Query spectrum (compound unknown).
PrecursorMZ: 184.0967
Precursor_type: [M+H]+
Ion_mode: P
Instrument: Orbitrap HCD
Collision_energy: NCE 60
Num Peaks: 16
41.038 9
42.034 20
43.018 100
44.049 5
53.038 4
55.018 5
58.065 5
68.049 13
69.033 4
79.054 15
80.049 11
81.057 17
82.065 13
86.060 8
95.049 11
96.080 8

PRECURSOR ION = C9H14NO3+
FORMULA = C9H13NO3
RDBE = 4
GROUPS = carboxylic acid
SMILES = CC(Cc1c(C)noc1C)C(=O)O
